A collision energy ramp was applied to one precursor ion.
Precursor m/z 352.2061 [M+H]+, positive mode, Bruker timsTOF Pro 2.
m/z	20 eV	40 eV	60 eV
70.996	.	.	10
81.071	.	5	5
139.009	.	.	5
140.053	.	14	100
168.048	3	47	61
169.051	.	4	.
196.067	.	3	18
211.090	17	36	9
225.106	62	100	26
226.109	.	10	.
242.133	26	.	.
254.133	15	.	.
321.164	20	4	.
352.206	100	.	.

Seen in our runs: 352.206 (C18H30N3O2S+) tops the low-energy scan, 140.053 (C7H10NS+) tops the high-energy scan.
Q: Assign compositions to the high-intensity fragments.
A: 321.164 C17H25N2O2S+; 254.133 C12H20N3OS+; 242.133 C11H20N3OS+; 225.106 C11H17N2OS+; 211.090 C10H15N2OS+; 196.067 C9H12N2OS+; 168.048 C8H10NOS+; 140.053 C7H10NS+
Q: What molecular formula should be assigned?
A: C18H29N3O2S
Q: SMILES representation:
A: CCCc1nc(C)c(C(=O)N2CCN(C)C3(CCOCC3)CC2)s1
Q: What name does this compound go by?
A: 7-methyl-10-(4-methyl-2-propyl-1,3-thiazole-5-carbonyl)-3-oxa-7,10-diazaspiro[5.6]dodecane
